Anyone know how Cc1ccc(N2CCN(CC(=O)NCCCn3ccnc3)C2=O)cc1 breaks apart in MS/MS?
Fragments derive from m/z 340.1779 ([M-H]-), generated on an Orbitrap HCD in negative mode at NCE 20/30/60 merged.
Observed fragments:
<peaks>
- 41.9980:11% [CNO-]
- 67.0295:61% [C3H3N2-]
- 82.0293:11% [C4H4NO-]
- 206.0798:47% [C9H10N4O2-]
- 207.0878:62% [C9H11N4O2-]
- 207.1246:12% [C10H15N4O-]
- 233.1033:42% [C11H13N4O2-]
- 340.1769:100% [C18H22N5O2-]
</peaks>
